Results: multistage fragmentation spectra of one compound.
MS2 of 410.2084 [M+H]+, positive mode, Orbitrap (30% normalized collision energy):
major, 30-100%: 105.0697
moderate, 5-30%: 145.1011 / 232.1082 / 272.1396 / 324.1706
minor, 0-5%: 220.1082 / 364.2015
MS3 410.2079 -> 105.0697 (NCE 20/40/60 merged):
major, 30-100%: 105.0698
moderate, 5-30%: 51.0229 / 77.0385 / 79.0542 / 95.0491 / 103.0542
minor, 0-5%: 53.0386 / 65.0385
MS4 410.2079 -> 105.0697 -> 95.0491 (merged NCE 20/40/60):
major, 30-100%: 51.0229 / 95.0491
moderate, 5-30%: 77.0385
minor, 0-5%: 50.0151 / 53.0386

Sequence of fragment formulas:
C23H28N3O4+ -(C15H19N3O4)-> C8H9+
Formula	C23H27N3O4
Class	Benzenoids > Benzene and substituted derivatives > Phenoxyacetic acid derivatives
Smiles	Cc1ccc(Cn2nc(CCCc3ccc(OC(C)(C)C(=O)O)cc3)[nH]c2=O)cc1
